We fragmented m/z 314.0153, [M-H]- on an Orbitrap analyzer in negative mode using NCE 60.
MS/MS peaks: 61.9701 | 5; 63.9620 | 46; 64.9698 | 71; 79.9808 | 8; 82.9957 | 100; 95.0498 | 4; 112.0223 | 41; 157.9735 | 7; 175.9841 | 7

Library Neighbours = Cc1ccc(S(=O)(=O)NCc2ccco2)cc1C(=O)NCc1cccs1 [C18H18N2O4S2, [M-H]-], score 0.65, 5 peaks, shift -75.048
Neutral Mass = 315.0235
Formula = C12H13NO5S2
Precursor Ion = C12H12NO5S2-
Fragments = 112.0223 C5H6NS-, 82.9957 C4H3S-, 79.9808 H2NO2S-, 64.9698 HO2S-, 63.9620 O2S-
Rdbe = 7
Groups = carboxylic acid, sulfonamide, furan, thiophene
Smiles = Cc1oc(C)c(S(=O)(=O)NCc2ccsc2)c1C(=O)O
